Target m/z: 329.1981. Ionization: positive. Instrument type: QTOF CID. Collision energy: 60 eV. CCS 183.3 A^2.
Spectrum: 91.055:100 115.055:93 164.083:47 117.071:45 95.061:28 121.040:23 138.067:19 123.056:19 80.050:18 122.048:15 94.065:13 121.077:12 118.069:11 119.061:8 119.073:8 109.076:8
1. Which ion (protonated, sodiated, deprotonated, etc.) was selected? [M+H]+
2. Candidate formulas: C11H24N10S (+0.6 ppm), C18H24N4O2 (+2.7 ppm), C10H29ClN8S (-4.9 ppm), C12H29ClN4O4 (+9.4 ppm), C11H29N4O5P (+10.0 ppm); 29 CHNOPSFCl formulas within 10 ppm
3. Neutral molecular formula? C18H24N4O2
4. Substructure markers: 91.055 = benzyl/tropylium
5. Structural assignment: COCCn1nc(C)c(NC(=O)NC2CC2c2ccccc2)c1C
